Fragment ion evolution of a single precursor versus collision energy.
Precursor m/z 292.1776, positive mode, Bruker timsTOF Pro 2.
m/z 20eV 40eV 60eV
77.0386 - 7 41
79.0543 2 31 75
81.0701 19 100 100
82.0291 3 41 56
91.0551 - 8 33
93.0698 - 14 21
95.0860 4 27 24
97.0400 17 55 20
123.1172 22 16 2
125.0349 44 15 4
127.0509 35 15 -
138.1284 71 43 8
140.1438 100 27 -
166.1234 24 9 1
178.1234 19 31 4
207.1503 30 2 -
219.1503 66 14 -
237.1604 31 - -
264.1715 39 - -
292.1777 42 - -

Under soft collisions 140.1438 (C9H18N+) leads; under hard collisions 81.0701 (C6H9+) leads.
ADDUCT	[M+H]+
FRAGMENTS	166.1234 C10H16NO+; 140.1438 C9H18N+; 138.1284 C9H16N+; 123.1172 C9H15+; 95.0860 C7H11+; 93.0698 C7H9+; 91.0551 C7H7+; 82.0291 C4H4NO+
FORMULA	C14H21N5O2
NAME	2-[4-(2-cyclopentylpyrrolidine-1-carbonyl)-1H-1,2,3-triazol-1-yl]acetamide
SMILES	NC(=O)Cn1cc(C(=O)N2CCCC2C2CCCC2)nn1
